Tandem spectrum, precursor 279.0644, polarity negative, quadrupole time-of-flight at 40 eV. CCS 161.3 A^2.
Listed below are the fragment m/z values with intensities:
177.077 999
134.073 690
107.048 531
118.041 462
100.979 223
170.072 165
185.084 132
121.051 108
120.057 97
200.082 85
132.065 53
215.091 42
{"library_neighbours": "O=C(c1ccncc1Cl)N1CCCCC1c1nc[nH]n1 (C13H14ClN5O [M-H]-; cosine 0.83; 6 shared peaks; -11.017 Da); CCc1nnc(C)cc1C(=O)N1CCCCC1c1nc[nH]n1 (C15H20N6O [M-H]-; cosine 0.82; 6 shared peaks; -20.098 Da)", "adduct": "[M-H]-", "neutral_mass": "280.0727", "candidate_formulas": "C12H13ClN4O2 (-3.7 ppm), C9H14ClFN4O3 (-7.7 ppm), C8H16F4N2S2 (+9.2 ppm); 42 CHNOPSFCl formulas within 10 ppm", "formula": "C12H13ClN4O2", "precursor_ion": "C12H12ClN4O2-", "smiles": "O=C(c1ccoc1Cl)N1CCCCC1c1nc[nH]n1"}
